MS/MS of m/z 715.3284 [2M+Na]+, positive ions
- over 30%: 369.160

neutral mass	346.1693
formula	C19H23FN2O3
instrument	Bruker timsTOF Pro 2
collision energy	stepped 20/40/60 eV
ccs	256.3
